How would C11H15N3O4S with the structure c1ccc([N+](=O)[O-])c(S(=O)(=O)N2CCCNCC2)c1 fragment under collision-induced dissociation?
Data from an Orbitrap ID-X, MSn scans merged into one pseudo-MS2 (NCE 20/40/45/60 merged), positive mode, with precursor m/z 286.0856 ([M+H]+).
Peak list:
286.086:100 [C11H16N3O4S+], 185.986:9 [C6H4NO4S+], 99.092:59 [C5H11N2+], 85.076:7 [C4H9N2+], 78.034:3 [C5H4N+], 71.060:4 [C3H7N2+], 70.065:16 [C4H8N+], 69.057:6 [C4H7N+], 68.049:13 [C4H6N+], 58.065:9 [C3H8N+], 57.057:3 [C3H7N+], 56.049:5 [C3H6N+], 53.002:3, 51.023:4 [C4H3+], 44.049:13 [C2H6N+], 42.034:6 [C2H4N+]
